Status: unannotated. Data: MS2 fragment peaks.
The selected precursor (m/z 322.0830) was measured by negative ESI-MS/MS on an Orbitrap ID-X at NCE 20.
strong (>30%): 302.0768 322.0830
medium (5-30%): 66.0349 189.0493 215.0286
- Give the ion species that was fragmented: [M-H]-
- MolecularFormula: C15H15F2N3OS
- Which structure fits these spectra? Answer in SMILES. Cc1csc(-c2ccc(NC(=O)N3CCC(F)(F)C3)cc2)n1
